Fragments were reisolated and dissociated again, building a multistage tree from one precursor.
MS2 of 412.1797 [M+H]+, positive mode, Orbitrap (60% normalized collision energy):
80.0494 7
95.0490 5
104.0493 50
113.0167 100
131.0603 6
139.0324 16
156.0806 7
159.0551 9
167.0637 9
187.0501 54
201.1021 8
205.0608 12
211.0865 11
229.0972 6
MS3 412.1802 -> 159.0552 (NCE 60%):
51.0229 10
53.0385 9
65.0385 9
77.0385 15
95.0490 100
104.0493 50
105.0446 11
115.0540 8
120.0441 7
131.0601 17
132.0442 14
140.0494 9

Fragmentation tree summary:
C21H26N5O2S+ -(C12H19N3OS)-> C9H7N2O+
{"formula": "C21H25N5O2S", "smiles": "c1cccc(-n2cc(OCCC)c(C(=O)NC3CCN(c4nccs4)CC3)n2)c1"}
